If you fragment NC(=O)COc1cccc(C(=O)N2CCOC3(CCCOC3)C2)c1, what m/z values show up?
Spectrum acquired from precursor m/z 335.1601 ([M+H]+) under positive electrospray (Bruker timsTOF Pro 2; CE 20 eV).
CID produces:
**DOMINANT (over 30%)** 97.0652 [C6H9O+], 178.0501 [C9H8NO3+], 251.1030 [C12H15N2O4+], 335.1606 [C17H23N2O5+]
**INTERMEDIATE (5 to 30%)** 140.1073 [C8H14NO+], 222.0772 [C11H12NO4+], 239.1031 [C11H15N2O4+]
**MINOR (up to 5%)** 317.1501 [C17H21N2O4+]
Collision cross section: 175.9
